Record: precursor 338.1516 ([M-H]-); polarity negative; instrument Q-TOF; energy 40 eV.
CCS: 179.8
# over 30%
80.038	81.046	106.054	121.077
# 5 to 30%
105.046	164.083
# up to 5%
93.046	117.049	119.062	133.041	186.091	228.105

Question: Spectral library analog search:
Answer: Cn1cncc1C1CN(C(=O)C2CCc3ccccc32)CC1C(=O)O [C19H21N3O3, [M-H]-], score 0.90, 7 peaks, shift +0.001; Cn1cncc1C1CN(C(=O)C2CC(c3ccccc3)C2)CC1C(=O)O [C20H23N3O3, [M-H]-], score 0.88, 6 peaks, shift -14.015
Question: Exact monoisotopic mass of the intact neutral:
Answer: 339.1583
Question: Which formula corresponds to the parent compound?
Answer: C19H21N3O3
Question: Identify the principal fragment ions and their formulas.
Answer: 164.083 C8H10N3O-, 121.077 C7H9N2-, 106.054 C6H6N2-, 105.046 C6H5N2-, 81.046 C4H5N2-, 80.038 C4H4N2-
Question: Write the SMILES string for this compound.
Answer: Cn1ccnc1C1C(C(=O)O)CC(=O)N1CC1(c2ccccc2)CC1
